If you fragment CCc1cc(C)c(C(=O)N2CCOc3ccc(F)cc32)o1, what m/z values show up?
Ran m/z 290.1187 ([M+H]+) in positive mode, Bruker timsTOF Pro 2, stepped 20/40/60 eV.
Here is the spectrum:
# +++ 30-100%
137.060 [C8H9O2+]
# ++ 5-30%
152.051 [C8H7FNO+]; 180.046 [C9H7FNO2+]; 290.119 [C16H17FNO3+]
# + 0-5%
77.039; 79.055 [C6H7+]; 81.071 [C6H9+]; 94.042 [C6H6O+]; 122.037 [C7H6O2+]; 124.056 [C7H7FN+]; 138.035 [C7H5FNO+]
